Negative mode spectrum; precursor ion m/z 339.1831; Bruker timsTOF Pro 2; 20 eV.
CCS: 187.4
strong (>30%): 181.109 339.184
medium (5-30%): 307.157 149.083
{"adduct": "[M-H]-", "candidate_formulas": "C19H24N4O2 (+1.3 ppm), C18H29ClN2O2 (-4.1 ppm), C7H21F5N10 (+9.7 ppm); 38 CHNOPSFCl formulas within 10 ppm", "formula": "C19H24N4O2", "precursor_ion": "C19H23N4O2-", "groups": "amide; methoxy; benzene ring; pyrrolidine", "smiles": "COC1CC(c2nc(C)n[nH]2)N(C(=O)CCC=Cc2ccccc2)C1"}
